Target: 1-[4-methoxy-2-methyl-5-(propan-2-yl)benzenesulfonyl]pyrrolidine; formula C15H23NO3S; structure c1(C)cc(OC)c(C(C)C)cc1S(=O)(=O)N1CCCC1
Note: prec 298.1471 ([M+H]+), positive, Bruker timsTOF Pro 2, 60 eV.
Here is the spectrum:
strong (>30%): 91.0549 105.0708 115.0552 116.0627 117.0707 133.0659
medium (5-30%): 77.0389 79.0546 103.0552 119.0864 121.0657 128.0622 129.0708 131.0864 147.0811 148.0889
CCS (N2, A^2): 170.0
